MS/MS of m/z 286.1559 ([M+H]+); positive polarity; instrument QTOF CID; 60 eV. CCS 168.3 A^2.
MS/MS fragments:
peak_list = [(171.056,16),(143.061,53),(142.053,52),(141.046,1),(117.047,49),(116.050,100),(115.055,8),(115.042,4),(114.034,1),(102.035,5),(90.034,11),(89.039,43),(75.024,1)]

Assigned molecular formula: C16H19N3O2. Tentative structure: C1C(C)COCCN1C(=O)c1ccc(-n2cccn2)cc1.
